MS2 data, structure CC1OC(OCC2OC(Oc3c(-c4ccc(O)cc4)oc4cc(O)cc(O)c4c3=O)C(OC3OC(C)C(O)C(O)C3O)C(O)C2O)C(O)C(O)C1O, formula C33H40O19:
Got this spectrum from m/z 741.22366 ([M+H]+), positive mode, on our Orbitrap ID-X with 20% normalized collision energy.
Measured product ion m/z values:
| peak_mz | Abund | label |
| :-: | :-: | :-: |
| 449.10941 | 0.05 | C21H21O11+ |
| 287.05560 | 1.00 | C15H11O6+ |
| 147.06512 | 0.03 | C6H11O4+ |
| 129.05438 | 0.07 | C6H9O3+ |
| 85.02811 | 0.07 | C4H5O2+ |
| 71.04890 | 0.02 | C4H7O+ |
